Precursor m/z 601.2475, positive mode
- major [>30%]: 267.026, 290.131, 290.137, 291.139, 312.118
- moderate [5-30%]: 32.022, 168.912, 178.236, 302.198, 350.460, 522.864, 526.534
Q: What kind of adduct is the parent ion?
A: [2M+Na]+
Q: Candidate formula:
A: C12H15N7O2
Q: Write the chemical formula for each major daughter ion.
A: 312.118 C12H15N7NaO2+
Q: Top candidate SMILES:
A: Cn1nnc2c(=O)n(Cc3noc(C(C)(C)C)n3)cnc21
Q: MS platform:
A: Bruker timsTOF Pro 2
Q: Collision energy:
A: 60 eV
Q: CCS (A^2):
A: 282.5
